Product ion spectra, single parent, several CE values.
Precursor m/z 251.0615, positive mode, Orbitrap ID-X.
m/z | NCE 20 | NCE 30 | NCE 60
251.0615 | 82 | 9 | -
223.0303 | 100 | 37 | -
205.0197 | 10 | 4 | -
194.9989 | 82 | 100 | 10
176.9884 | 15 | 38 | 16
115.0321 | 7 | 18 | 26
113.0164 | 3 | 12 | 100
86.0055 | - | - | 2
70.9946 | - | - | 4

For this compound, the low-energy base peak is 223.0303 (C6H12N2O3PS+) and the high-energy base peak is 113.0164 (C4H5N2S+).
1. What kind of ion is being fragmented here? [M+H]+
2. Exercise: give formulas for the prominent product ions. 223.0303 C6H12N2O3PS+; 194.9989 C4H8N2O3PS+; 176.9884 C4H6N2O2PS+; 115.0321 C4H7N2S+; 113.0164 C4H5N2S+
3. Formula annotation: C8H15N2O3PS
4. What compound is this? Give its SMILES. CCOP(=O)(Cc1csc(N)n1)OCC
